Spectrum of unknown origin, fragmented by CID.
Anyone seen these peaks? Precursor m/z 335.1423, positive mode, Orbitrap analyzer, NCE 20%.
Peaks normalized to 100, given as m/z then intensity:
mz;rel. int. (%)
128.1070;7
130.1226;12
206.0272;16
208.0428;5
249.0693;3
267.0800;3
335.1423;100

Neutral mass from [M+H]+: 335.1423 - 1.0073 = 334.1350 Da.
Within 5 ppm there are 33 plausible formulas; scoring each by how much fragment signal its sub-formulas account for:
C17H22N2O3S -0.3 ppm, 100%
C11H21F3N2O6 -0.4 ppm, 100%
C8H24FN6O3PS -0.6 ppm, 100%
C15H16F2N6O -1.0 ppm, 100%
C9H24ClFN6O2S -1.1 ppm, 100%
In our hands C17H22N2O3S and C11H21F3N2O6 covered the product ions equally; we went with C17H22N2O3S (-0.3 ppm, RDBE 8).
Main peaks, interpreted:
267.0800 C12H15N2O3S+, loss of C5H8
249.0693 C12H13N2O2S+, loss of C5H10O
208.0428 C10H10NO2S+, loss of C7H13NO
206.0272 C10H8NO2S+, loss of C7H15NO
130.1226 C7H16NO+, loss of C10H7NO2S
128.1070 C7H14NO+, loss of C10H9NO2S
The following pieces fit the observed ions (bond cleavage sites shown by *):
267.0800 *OCCN(*)S(=O)(=O)c1c(C)ccc2ncccc12
249.0693 *CCN(*)S(=O)(=O)c1c(C)ccc2ncccc12
208.0428 *S(=O)(=O)c1c(C)ccc2ncccc12
206.0272 *S(=O)(=O)c1c(C)ccc2ncccc12
Confirmed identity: 5-[(3-ethyl-3-methylmorpholin-4-yl)sulfonyl]-6-methylquinoline, C17H22N2O3S, CCC1(C)COCCN1S(=O)(=O)c1c(C)ccc2ncccc12
